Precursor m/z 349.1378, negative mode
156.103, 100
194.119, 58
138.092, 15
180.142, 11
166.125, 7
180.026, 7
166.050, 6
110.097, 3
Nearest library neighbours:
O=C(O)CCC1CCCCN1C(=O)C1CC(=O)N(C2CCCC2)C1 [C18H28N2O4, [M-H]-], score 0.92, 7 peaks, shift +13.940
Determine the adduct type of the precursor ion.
[M-H]-
Formulas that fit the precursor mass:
C15H21F3N2O4 (-0.8 ppm), C16H25F2O4P (-2.2 ppm), C13H19ClN10 (-9.1 ppm); 70 CHNOPSFCl formulas within 10 ppm
Empirical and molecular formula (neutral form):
C15H21F3N2O4
Main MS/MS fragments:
194.119 C11H16NO2-, 156.103 C8H14NO2-, 138.092 C8H12NO-
Name:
3-{1-[5-oxo-1-(2,2,2-trifluoroethyl)pyrrolidine-3-carbonyl]piperidin-2-yl}propanoic acid
Proposed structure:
O=C(O)CCC1CCCCN1C(=O)C1CC(=O)N(CC(F)(F)F)C1
Which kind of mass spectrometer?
Bruker timsTOF Pro 2
Collision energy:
40 eV
CCS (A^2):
185.2
